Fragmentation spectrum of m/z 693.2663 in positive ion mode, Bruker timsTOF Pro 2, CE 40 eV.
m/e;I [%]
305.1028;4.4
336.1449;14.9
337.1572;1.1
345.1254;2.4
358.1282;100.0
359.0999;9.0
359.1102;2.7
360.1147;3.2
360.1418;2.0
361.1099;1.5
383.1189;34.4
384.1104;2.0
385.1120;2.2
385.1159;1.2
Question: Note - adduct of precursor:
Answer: [2M+Na]+
Question: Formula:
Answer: C18H17N5O2
Question: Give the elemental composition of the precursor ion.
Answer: C36H34N10NaO4+
Question: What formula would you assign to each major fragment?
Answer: 358.1282 C18H17N5NaO2+; 305.1028 C17H13N4O2+
Question: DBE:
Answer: 13
Question: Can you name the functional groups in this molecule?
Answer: amide; benzene ring; pyridine; pyrazole
Question: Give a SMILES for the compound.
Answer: N(C(=O)c1cc(-n2cccn2)ccn1)c1cccc(C(=O)NC)c1C
